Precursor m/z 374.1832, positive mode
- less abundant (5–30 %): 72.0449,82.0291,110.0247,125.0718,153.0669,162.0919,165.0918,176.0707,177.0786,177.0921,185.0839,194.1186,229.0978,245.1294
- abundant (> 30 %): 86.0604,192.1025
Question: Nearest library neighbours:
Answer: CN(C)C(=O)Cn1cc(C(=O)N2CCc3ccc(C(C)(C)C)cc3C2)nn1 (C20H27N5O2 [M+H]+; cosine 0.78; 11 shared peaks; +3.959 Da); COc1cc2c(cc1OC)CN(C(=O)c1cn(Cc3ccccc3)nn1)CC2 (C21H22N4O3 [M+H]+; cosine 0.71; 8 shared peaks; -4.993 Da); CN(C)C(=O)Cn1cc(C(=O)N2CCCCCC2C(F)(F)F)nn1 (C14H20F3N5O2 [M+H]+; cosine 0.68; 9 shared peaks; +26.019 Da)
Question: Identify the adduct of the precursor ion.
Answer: [M+H]+
Question: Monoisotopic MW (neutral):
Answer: 373.1750
Question: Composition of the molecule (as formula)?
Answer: C18H23N5O4
Question: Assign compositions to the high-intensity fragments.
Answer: 192.1025 C11H14NO2+, 165.0918 C10H13O2+, 86.0604 C4H8NO+
Question: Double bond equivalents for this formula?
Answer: 10
Question: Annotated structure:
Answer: COc1cc2c(cc1OC)CN(C(=O)c1cn(CC(=O)N(C)C)nn1)CC2
Question: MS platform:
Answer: Bruker timsTOF Pro 2
Question: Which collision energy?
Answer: 40 eV
Question: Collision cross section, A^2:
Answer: 195.5
